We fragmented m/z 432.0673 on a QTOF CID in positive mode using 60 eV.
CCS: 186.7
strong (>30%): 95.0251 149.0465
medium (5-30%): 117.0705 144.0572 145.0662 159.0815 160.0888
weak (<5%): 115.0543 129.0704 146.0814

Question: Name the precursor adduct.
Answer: [M+H]+
Question: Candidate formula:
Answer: C18H18BrN5O3
Question: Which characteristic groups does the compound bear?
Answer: amide; methoxy; benzene ring; pyrrolidine; pyrazole; aryl bromide
Question: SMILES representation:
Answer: O(C)c1ccc(Br)cc1C1CCCN1C(=O)Cn1ncn2nccc2c1=O
Question: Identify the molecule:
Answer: 5-{2-[2-(5-bromo-2-methoxyphenyl)pyrrolidin-1-yl]-2-oxoethyl}-4H,5H-pyrazolo[1,5-d][1,2,4]triazin-4-one
